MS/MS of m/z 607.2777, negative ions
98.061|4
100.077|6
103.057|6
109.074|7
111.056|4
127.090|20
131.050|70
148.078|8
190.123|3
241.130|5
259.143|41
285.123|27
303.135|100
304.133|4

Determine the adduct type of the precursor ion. [2M-H]-
Formula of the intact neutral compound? C16H20N2O4
Q: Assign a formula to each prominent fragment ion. 148.078 C9H10NO-; 127.090 C6H11N2O-; 103.057 C8H7-; 100.077 C5H10NO-; 98.061 C5H8NO-
Does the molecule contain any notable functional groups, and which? carboxylic acid, amide, lactam, benzene ring, piperazine
Enter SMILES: CC1(C)C(=O)NCCN1C(=O)CCc1ccccc1C(=O)O
Instrument: Bruker timsTOF Pro 2
Energy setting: 60 eV
Collision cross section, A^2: 244.9
